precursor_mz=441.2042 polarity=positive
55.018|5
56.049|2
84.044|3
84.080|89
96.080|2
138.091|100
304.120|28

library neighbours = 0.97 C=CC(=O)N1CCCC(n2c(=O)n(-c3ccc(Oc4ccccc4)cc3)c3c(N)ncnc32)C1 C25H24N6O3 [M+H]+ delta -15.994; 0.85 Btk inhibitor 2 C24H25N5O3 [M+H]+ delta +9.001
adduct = [M+H]+
candidate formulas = C18H29F4N4O2P (+1.1 ppm), C25H24N6O2 (+1.9 ppm), C11H27F3N8O7 (+3.3 ppm), C18H33ClF4O5 (+3.8 ppm), C21H30ClFN4O3 (-4.8 ppm); 83 CHNOPSFCl formulas within 5 ppm
formula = C25H24N6O2
fragments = 304.120 C17H14N5O+; 138.091 C8H12NO+; 84.080 C5H10N+; 55.018 C3H3O+
class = Benzenoids > Benzene and substituted derivatives > Diphenylethers
groups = amide; benzene ring; piperidine; pyrazole; pyrimidine
name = Ibrutinib
smiles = C=CC(=O)N1CCCC(n2nc(-c3ccc(Oc4ccccc4)cc3)c3c(N)ncnc32)C1
instrument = Orbitrap ID-X
collision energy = NCE 45
